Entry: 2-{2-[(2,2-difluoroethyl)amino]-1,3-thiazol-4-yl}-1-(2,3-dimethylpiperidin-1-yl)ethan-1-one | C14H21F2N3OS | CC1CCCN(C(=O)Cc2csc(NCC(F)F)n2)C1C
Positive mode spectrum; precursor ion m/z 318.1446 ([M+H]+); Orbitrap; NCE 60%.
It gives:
177.0294|100 C6H7F2N2S+, 157.0229|5 C6H6FN2S+, 150.0183|5, 140.1068|4 C8H14NO+, 140.0529|3, 133.0570|27, 127.0322|4 C5H7N2S+, 114.1275|36 C7H16N+, 114.0371|8, 112.1118|4 C7H14N+, 98.0961|13 C6H12N+, 97.1009|24 C7H13+, 95.0852|6 C7H11+, 92.0303|4, 86.0056|6 C3H4NS+, 84.0805|41 C5H10N+, 70.9947|14, 69.0696|16 C5H9+, 55.0540|90 C4H7+, 44.9792|5.
